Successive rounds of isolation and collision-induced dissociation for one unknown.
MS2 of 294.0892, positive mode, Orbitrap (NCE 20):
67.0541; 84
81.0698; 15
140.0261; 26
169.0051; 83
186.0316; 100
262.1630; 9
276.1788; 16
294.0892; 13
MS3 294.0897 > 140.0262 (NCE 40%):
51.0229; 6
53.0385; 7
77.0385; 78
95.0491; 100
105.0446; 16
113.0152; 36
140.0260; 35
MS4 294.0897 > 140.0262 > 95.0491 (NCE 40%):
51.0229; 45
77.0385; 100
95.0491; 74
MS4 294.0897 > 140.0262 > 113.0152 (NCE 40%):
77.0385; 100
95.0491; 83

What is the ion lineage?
C15H17ClNO3+ -(C8H10O3)-> C7H7ClN+ -(CHN)-> C6H6Cl+
Adduct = [M+H]+
Formula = C15H16ClNO3
Smiles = O=C(CC1C=CCC1)NC(C(=O)O)c1ccc(Cl)cc1
